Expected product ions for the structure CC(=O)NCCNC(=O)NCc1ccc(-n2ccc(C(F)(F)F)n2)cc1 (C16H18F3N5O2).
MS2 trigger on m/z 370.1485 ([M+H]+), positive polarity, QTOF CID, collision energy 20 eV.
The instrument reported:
0-5%: [370.1505 242.0958]
5-30%: [242.0902 87.0554 129.0661]
30-100%: [225.0639 103.0870 86.0606]
Collision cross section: 173.4
